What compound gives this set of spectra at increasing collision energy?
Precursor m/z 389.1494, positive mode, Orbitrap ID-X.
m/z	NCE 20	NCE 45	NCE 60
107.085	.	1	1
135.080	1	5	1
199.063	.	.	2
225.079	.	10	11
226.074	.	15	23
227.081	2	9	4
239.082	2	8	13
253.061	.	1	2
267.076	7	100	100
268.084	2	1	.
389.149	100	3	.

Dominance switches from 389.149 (C23H21N2O4+) to 267.076 (C15H11N2O3+) across the collision energy range.
- Which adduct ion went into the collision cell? [M+H]+
- Annotate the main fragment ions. 267.076 C15H11N2O3+, 239.082 C14H11N2O2+, 226.074 C13H10N2O2+, 225.079 C14H11NO2+
- Formula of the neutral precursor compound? C23H20N2O4
- SMILES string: CCc1ccc(OCC(=O)Nc2ccc(-c3nc4ccccc4o3)c(O)c2)cc1
